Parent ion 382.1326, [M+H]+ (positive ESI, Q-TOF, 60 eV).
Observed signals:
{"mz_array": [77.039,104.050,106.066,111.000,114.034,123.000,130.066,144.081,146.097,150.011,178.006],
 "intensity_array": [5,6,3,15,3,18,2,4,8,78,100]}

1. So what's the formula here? C21H20ClN3O2
2. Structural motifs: amide; aniline nitrogen; benzene ring; pyrrolidine; aryl chloride
3. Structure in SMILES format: Cc1onc(-c2ccccc2Cl)c1C(=O)NC1CCN(c2ccccc2)C1
